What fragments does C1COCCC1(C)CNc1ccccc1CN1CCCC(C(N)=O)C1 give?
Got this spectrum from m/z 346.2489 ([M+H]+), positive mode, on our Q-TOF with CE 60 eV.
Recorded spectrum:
# medium (5-30%)
83.0499 [C5H7O+],117.0577 [C8H7N+],120.0815 [C8H10N+],134.0975 [C9H12N+],157.0896 [C11H11N+],170.0967 [C12H12N+],184.1127 [C13H14N+],185.1205 [C13H15N+]
# tall (>30%)
77.0391 [C6H5+],79.0548 [C6H7+],81.0706 [C6H9+],91.0549 [C7H7+],93.0706 [C7H9+],111.0814 [C7H11O+],118.0659 [C8H8N+],132.0816 [C9H10N+],144.0814 [C10H10N+],158.0973 [C11H12N+],172.1130 [C12H14N+]
